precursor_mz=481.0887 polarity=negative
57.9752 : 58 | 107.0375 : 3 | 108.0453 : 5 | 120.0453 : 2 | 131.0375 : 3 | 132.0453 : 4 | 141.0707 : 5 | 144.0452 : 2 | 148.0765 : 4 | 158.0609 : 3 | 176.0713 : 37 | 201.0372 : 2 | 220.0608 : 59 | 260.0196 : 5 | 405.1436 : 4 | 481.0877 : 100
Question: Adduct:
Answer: [M-H]-
Question: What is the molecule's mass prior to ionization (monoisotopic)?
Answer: 482.0970
Question: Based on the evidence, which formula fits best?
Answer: C24H22N2O5S2
Question: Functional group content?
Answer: carboxylic acid; amide; lactam; phenol; thioether; benzene ring
Question: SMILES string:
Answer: CC(=Cc1ccccc1)C=C1SC(=S)N(CCCC(=O)Nc2ccc(C(=O)O)c(O)c2)C1=O
Question: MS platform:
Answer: Orbitrap ID-X, MSn scans merged into one pseudo-MS2
Question: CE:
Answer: merged NCE 20/30/40/45/60
